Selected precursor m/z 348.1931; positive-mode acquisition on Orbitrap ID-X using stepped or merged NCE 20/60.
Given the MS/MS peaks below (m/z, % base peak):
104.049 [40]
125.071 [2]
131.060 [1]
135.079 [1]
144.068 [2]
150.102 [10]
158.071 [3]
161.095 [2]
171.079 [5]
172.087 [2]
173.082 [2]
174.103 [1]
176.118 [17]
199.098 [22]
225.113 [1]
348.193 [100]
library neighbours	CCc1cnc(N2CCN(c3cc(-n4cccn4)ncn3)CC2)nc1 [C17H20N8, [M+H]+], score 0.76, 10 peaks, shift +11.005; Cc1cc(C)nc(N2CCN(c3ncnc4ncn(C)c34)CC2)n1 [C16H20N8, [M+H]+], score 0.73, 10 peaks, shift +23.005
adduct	[M+H]+
neutral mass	347.1858
candidate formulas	C19H21N7 (-0.1 ppm), C18H31ClFNS (+2.4 ppm), C18H25N3O4 (+3.8 ppm), C18H25F4NO (-4.0 ppm); 17 CHNOPSFCl formulas within 5 ppm
formula	C19H21N7
smiles	CCc1cnc(N2CCN(c3ccc(-c4ccncc4)nn3)CC2)nc1
